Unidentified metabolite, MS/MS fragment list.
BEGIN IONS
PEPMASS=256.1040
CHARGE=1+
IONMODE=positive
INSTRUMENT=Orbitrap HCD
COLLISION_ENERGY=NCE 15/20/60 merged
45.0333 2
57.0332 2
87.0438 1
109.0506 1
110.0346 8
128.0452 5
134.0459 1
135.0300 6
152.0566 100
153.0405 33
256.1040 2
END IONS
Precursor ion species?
[M+H]+
What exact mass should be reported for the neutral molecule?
255.0968
Note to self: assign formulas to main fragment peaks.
152.0566 C5H6N5O+; 135.0300 C5H3N4O+
Do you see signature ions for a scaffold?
152.0566 = protonated guanine
Which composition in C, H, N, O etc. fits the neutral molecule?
C9H13N5O4
How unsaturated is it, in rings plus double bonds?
6
Assign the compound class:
Organoheterocyclic compounds > Imidazopyrimidines > Purines and purine derivatives
Natural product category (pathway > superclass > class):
Alkaloids / Pseudoalkaloids / pteridine alkaloids
What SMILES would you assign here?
Nc1nc(=O)c2ncn(COC(CO)CO)c2[nH]1
Proposed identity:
Ganciclovir
